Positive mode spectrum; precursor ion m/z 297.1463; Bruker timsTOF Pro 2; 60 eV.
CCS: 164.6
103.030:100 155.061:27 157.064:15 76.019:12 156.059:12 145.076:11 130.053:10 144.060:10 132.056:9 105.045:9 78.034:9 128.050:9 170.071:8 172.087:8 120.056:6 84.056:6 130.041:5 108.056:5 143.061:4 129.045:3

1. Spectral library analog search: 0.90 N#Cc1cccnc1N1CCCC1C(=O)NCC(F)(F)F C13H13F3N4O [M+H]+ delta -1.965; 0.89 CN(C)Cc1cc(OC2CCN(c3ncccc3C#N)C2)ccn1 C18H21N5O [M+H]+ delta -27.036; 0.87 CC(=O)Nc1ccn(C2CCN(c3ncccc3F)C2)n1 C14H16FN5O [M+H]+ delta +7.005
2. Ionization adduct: [M+H]+
3. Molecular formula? C15H16N6O
4. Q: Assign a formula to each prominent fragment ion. 155.061 C10H7N2+; 145.076 C9H9N2+; 132.056 C7H6N3+; 130.053 C8H6N2+; 105.045 C6H5N2+; 103.030 C6H3N2+; 78.034 C5H4N+; 76.019 C5H2N+
5. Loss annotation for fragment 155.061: C5H10N4O
6. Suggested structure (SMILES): N1(c2ncccc2C#N)CCC(n2ccc(NC(C)=O)n2)C1
